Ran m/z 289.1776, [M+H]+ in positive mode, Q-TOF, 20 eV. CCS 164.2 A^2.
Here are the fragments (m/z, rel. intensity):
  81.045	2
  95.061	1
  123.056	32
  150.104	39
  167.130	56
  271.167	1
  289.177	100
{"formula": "C14H20N6O", "groups": "amide, imidazole", "smiles": "CCc1nc2n(n1)CCCC2NC(=O)CCc1c[nH]cn1"}
